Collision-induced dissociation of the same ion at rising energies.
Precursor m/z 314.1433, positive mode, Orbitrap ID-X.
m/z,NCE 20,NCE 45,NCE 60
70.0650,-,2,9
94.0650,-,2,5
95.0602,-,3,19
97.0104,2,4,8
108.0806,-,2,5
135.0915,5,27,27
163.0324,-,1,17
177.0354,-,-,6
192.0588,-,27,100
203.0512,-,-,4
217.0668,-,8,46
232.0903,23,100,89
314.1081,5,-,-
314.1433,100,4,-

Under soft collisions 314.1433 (C16H20N5S+) leads; under hard collisions 192.0588 (C9H10N3S+) leads.
ADDUCT	[M+H]+
FRAGMENTS	232.0903 C12H14N3S+; 217.0668 C11H11N3S+; 192.0588 C9H10N3S+; 163.0324 C8H7N2S+; 135.0915 C8H11N2+; 95.0602 C5H7N2+
FORMULA	C16H19N5S
SMILES	c1(CC)cc2c(N3CC(Cn4cc(C)cn4)C3)ncnc2s1
